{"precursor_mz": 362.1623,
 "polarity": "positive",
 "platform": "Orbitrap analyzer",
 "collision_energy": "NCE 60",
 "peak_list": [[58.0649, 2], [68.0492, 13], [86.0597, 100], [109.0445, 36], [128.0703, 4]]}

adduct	[M+H]+
neutral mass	361.1550
candidate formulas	C17H20FN5O3 (0.0 ppm), C20H19N5O2 (+3.2 ppm), C12H29ClFN5S2 (+3.7 ppm); 34 CHNOPSFCl formulas within 5 ppm
formula	C17H20FN5O3
precursor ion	C17H21FN5O3+
fragments	109.0445 C7H6F+; 86.0597 C4H8NO+; 68.0492 C4H6N+
smiles	CC(=O)N1CC(O)CC1C(=O)Nc1nnn(Cc2ccccc2F)c1C
